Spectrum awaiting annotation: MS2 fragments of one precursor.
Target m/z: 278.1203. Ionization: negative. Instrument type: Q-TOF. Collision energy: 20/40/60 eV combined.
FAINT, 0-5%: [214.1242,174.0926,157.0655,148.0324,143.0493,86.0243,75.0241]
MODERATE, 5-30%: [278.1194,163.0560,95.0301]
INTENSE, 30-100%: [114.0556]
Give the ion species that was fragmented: [M-H]-
Mass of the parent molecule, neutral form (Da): 279.1271
Proposed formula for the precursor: C15H17FNO3-
Exercise: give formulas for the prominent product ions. 163.0560 C10H8FO-; 114.0556 C5H8NO2-; 95.0301 C6H4F-
Assignment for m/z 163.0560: C10H8FO-
Fragment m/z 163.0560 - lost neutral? C5H9NO2
Give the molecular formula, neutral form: C15H18FNO3
What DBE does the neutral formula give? 7
Functional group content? carboxylic acid; amide; benzene ring; aryl fluoride
Can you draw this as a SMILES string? c1(F)ccccc1C(C)CC(=O)N(CC(=O)O)C1CC1
